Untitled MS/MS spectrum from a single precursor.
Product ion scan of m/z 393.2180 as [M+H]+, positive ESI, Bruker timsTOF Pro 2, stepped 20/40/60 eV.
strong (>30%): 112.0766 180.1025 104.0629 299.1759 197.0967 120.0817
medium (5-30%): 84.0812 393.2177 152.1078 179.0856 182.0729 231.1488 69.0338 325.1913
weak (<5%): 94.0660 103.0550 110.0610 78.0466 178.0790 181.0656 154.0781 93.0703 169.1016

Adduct [M+H]+ -> M = 393.2180 - 1.0073 = 392.2107 Da
10 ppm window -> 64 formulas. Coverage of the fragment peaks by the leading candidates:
C17H28N8OS +0.1 ppm, 100%
C24H28N2O3 +1.9 ppm, 100%
C18H29N6O2P +4.5 ppm, 100%
Tied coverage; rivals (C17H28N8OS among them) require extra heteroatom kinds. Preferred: C24H28N2O3, +1.9 ppm, RDBE 12.
Top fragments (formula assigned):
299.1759 C18H23N2O2+, loss of C6H6O
197.0967 C14H13O+, loss of C10H16N2O2
180.1025 C10H14NO2+, loss of C14H15NO
112.0766 C6H10NO+, loss of C18H19NO2
104.0629 C8H8+, loss of C16H21N2O3
Likely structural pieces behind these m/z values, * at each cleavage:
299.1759 *Cc1ccc(CNC(=O)C2CCN(C(=O)C3CC3)CC2)cc1
197.0967 *Cc1ccc(COc2ccccc2)cc1
180.1025 *C(=O)C1CCN(C(=O)C2CC2)CC1
104.0629 *Cc1ccc(C*)cc1
Solution: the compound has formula C24H28N2O3 and SMILES O=C(NCc1ccc(COc2ccccc2)cc1)C1CCN(C(=O)C2CC2)CC1.
